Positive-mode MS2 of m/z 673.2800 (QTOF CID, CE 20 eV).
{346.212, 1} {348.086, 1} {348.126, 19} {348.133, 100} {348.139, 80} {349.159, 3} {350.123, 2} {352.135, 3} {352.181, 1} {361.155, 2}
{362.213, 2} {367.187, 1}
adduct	[2M+Na]+
formula	C15H23N3O3S
